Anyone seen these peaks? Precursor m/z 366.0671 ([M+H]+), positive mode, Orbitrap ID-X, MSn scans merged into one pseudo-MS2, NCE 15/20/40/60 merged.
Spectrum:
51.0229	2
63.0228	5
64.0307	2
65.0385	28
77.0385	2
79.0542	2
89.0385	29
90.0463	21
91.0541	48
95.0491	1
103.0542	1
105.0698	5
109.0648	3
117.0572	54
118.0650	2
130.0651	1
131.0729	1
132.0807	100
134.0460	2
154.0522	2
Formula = C16H16ClN3O3S
Smiles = CC1Cc2ccccc2N1NC(=O)c1ccc(Cl)c(S(N)(=O)=O)c1
Name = Indapamide
